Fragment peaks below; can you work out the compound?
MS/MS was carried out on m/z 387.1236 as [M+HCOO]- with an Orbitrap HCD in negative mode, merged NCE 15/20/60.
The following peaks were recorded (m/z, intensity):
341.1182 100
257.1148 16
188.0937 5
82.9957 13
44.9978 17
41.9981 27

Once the [M+HCOO]- adduct is accounted for, M = 387.1236 - 44.9982 = 342.1254 Da.
Taking C16H18N6OS from the 39 candidates at 5 ppm (-2.6 ppm error, RDBE 11).
Peak-by-peak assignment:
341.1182 C16H17N6OS-, loss of formic acid from the adduct (CH2O2)
257.1148 C12H13N6O-, loss of C5H6O2S
188.0937 C9H10N5-, loss of C8H9NO3S
82.9957 C4H3S-, loss of C13H16N6O3
41.9981 CNO-, loss of C16H19N5O2S; cyanate
Spectrum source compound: Cc1cc(C)n(-c2ccc(NCCNC(=O)c3cccs3)nn2)n1, C16H18N6OS.
